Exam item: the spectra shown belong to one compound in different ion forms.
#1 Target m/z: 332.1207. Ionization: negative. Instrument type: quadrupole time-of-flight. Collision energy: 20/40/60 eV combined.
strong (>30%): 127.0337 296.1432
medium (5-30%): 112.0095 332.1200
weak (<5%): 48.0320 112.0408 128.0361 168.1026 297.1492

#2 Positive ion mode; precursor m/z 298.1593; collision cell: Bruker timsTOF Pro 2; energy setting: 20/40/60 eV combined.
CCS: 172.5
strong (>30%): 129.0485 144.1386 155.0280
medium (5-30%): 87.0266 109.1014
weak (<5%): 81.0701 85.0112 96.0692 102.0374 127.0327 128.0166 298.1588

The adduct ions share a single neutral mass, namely 297.1513 from 332.1207 as [M+Cl]-; 297.1520 from 298.1593 as [M+H]+.
{"formula": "C14H23N3O2S", "fragments": "from the [M+Cl]- precursor, 296.1432 C14H22N3O2S-; 168.1026 C9H14NO2-; 127.0337 C5H7N2S-; 112.0095 C4H4N2S-", "smiles": "Cc1nc(NC(=O)NCC2(CCO)CCCC2)sc1C"}
